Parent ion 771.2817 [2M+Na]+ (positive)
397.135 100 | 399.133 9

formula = C20H23FN2O2S
fragments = 397.135 C20H23FN2NaO2S+
instrument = Bruker timsTOF Pro 2
collision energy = 60 eV
ccs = 271.6
